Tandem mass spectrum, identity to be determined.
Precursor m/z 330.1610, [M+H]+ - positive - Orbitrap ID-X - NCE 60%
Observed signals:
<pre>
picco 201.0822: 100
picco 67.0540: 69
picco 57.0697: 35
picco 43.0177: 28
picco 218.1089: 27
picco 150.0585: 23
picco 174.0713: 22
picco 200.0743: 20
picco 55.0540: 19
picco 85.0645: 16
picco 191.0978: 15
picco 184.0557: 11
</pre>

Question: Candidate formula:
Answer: C18H20FN3O2
Question: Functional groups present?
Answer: amide; benzene ring; pyrazole; aryl fluoride
Question: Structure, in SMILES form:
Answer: O=C(Nc1nn(-c2ccc(F)cc2)c2c1CCC2)C1CCOCC1
